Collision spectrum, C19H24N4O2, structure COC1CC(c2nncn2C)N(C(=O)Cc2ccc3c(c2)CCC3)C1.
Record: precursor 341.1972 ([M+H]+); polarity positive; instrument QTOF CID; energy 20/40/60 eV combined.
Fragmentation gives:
S (> 30 %):
84.057	100.076	183.125	341.198
M (5–30 %):
68.050	91.055	131.086	258.150
W (≤ 5 %):
115.055	116.063
CCS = 180.2
